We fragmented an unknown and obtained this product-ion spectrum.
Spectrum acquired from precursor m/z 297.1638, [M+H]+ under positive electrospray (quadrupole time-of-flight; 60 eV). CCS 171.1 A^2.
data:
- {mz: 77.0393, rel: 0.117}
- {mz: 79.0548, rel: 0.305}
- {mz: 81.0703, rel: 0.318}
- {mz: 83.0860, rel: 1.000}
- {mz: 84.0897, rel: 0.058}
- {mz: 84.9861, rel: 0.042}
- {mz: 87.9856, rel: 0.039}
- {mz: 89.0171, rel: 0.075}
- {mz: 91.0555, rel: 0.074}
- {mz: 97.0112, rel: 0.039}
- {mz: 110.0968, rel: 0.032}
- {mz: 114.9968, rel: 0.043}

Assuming [M+H]+, subtracting the adduct gives 297.1638 - 1.0073 = 296.1565 Da for the neutral.
We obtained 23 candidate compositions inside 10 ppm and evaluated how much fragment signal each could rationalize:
C13H18F2N6 +1.4 ppm, 86%
C15H24N2O2S +2.3 ppm, 97%
C8H21FN8OS +7.5 ppm, 92%
C15H21FN2O3 +9.8 ppm, 86%
best_formula=C15H24N2O2S ppm_error=+2.3 rdbe=5
Observed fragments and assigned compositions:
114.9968 C3H3N2OS+, loss of C12H22O
89.0171 C2H5N2S+, loss of C13H20O2
84.9861 C2HN2S+, loss of C13H24O2
83.0860 C6H11+, loss of C9H14N2O2S
81.0703 C6H9+, loss of C9H16N2O2S
Thus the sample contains 3-[(cyclohexanesulfinyl)methyl]-5-cyclohexyl-1,2,4-oxadiazole (C15H24N2O2S), drawn as O=S(Cc1noc(C2CCCCC2)n1)C1CCCCC1.
